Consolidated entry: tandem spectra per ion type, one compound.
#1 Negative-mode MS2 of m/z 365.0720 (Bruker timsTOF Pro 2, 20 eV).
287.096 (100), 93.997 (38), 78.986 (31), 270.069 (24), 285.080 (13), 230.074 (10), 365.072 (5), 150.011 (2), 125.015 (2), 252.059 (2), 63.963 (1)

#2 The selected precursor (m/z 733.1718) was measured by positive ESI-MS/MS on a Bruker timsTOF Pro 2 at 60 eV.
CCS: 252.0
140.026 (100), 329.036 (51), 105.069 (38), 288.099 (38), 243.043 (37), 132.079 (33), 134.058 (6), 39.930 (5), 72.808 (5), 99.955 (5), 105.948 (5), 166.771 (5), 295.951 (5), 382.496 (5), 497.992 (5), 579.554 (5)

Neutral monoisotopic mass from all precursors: 366.0793 from 365.0720 as [M-H]-, 366.0823 from 733.1718 as [2M+H]+.
FORMULA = C17H19ClN2O3S
FRAGMENTS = from the [2M+H]+ precursor, 140.026 C7H7ClN+, 134.058 C8H8NO+, 105.069 C8H9+
SMILES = Cc1ccc(CNC(=O)CN(c2ccc(Cl)cc2)S(C)(=O)=O)cc1
